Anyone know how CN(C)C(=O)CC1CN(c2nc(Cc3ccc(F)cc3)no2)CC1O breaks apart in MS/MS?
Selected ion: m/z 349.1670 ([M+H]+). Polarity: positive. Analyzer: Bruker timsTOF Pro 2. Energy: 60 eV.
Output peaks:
Mass, height, Annotation
109.0454, 100, C7H6F+
83.0301, 16, 
72.0455, 14, C3H6NO+
135.0486, 5, 
Collision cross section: 176.5
